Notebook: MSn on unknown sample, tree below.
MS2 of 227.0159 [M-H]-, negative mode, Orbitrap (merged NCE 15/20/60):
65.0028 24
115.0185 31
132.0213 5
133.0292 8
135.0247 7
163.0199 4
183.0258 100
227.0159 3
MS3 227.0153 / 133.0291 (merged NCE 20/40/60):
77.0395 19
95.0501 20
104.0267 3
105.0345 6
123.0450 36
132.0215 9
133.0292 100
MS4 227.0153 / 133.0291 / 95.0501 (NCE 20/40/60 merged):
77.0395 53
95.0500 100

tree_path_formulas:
C10H5F2O4-, minus C2F2O2 gives C8H5O2-
Chemical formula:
C10H6F2O4
Annotated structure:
O=C(O)c1cc2ccc(OC(F)F)cc2o1
